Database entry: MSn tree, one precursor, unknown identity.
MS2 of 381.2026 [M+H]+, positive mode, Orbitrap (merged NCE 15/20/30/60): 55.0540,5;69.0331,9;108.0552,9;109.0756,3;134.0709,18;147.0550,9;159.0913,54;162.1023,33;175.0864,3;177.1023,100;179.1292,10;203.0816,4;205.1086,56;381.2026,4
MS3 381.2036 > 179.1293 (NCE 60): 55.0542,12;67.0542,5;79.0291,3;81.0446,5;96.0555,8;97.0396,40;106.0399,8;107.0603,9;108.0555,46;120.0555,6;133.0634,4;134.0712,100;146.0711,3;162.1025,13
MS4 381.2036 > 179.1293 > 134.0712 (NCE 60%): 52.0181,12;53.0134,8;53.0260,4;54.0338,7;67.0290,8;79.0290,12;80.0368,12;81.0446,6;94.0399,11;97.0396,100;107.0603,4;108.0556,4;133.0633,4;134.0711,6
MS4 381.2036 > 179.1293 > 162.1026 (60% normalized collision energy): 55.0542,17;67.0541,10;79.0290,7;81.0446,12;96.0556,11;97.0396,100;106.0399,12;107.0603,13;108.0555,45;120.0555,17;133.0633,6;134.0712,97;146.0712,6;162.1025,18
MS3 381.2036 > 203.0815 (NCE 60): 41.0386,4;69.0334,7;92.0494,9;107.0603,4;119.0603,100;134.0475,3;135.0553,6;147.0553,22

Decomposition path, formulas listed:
C20H25N6O2+ -(C11H10N2O2)-> C9H15N4+ -(C2H7N)-> C7H8N3+
C20H25N6O2+ -(C11H10N2O2)-> C9H15N4+ -(H3N)-> C9H12N3+
C20H25N6O2+ -(C9H14N4)-> C11H11N2O2+
1. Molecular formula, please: C20H24N6O2
2. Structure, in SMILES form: O=C(Nc1ccccc1N1CCCC1=O)NC1CCCN(c2ncccn2)C1
